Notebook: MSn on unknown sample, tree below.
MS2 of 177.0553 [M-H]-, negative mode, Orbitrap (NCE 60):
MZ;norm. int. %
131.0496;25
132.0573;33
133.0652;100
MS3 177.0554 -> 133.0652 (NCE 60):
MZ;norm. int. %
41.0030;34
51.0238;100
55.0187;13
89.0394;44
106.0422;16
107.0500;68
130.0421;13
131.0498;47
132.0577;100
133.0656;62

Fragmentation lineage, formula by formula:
C10H9O3- -(CO2)-> C9H9O-
1. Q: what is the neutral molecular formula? C10H10O3
2. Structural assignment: Cc1cccc2c1OC(C(=O)O)C2
